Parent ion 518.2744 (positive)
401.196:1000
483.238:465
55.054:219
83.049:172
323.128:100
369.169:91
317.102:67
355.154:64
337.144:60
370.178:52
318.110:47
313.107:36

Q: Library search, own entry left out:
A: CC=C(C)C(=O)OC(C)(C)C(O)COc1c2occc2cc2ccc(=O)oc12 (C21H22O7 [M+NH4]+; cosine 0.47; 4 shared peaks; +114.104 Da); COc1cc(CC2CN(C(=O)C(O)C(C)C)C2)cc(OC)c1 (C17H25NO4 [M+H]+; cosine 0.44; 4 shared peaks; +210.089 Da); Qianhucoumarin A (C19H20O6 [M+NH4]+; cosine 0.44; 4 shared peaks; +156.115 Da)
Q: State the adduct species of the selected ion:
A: [M+NH4]+
Q: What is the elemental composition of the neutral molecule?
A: C28H36O8
Q: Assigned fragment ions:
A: 483.238 C28H35O7+; 401.196 C23H29O6+; 323.128 C20H19O4+; 83.049 C5H7O+; 55.054 C4H7+
Q: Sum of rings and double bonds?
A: 11
Q: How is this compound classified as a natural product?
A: Shikimates and Phenylpropanoids / Lignans
Q: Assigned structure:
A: CC=C(C)C(=O)Oc1c(OC)c(OC)cc2c1-c1c(cc(OC)c(OC)c1OC)CC(C)(O)C(C)C2
Q: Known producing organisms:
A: Schisandra chinensis
Q: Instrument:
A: Orbitrap ID-X, MSn scans merged into one pseudo-MS2
Q: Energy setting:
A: stepped or merged NCE 15/20/40/60
